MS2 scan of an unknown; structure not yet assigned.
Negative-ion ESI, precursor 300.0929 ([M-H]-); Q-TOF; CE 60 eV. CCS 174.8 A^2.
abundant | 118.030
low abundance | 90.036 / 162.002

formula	C14H15N5OS
smiles	COc1ccc(-c2nnc(SCc3nccn3C)[nH]2)cc1
